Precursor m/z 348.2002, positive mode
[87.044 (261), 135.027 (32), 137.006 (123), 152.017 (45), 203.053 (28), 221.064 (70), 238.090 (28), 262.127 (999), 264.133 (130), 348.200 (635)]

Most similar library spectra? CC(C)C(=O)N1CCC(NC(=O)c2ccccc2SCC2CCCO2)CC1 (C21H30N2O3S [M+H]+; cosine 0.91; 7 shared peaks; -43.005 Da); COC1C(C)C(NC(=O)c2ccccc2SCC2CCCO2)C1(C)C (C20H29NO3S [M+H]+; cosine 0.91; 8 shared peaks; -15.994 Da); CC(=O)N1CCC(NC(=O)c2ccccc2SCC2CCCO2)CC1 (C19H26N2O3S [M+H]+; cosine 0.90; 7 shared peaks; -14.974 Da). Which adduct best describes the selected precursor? [M+H]+. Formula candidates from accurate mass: C18H23F2N5 (+2.2 ppm), C20H29NO2S (+2.9 ppm), C17H27F2NO4 (+6.1 ppm), C17H25N5O3 (-8.1 ppm), C11H28F2N5O3P (+9.0 ppm); 28 CHNOPSFCl formulas within 10 ppm. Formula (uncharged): C20H29NO2S. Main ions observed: 262.127 C15H20NOS+; 221.064 C12H13O2S+; 137.006 C7H5OS+. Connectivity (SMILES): O=C(NC1CCCCCCC1)c1ccccc1SCC1CCCO1. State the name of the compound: N-cyclooctyl-2-{[(oxolan-2-yl)methyl]sulfanyl}benzamide. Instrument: Bruker timsTOF Pro 2. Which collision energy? 20 eV. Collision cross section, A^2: 188.4.
